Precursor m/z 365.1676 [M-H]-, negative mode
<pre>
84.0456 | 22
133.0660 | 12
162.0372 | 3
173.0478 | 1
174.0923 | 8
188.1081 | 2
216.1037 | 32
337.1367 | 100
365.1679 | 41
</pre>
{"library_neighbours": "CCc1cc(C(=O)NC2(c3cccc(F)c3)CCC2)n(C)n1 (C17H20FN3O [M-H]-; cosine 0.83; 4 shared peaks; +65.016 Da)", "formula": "C22H23FN2O2", "groups": "amide, lactam, benzene ring, aryl fluoride", "smiles": "O=C(NC1(c2ccc(F)cc2)CCC1)c1cccc(CN2CCCC2=O)c1", "instrument": "Bruker timsTOF Pro 2", "collision_energy": "stepped 20/40/60 eV", "ccs": "197.0"}
